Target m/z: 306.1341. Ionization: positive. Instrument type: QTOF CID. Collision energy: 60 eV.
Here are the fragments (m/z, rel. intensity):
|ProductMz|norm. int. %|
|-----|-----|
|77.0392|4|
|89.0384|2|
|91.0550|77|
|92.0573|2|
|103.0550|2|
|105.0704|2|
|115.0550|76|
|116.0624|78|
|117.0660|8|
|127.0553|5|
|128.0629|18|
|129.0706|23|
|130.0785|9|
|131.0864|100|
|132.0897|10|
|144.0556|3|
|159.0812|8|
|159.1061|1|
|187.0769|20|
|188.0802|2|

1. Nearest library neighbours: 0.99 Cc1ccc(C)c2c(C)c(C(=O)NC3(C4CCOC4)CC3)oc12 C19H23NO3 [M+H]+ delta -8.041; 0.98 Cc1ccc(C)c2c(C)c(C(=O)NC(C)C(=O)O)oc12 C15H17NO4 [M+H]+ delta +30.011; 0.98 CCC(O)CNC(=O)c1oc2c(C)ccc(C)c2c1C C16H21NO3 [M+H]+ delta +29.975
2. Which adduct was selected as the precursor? [M+H]+
3. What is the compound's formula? C16H19NO5
4. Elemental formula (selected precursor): C16H20NO5+
5. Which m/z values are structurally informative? 77.0392 = phenyl
6. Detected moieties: carboxylic acid; amide; alcohol; benzene ring; furan
7. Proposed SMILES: Cc1ccc(C)c2c(C)c(C(=O)NC(C(=O)O)C(C)O)oc12
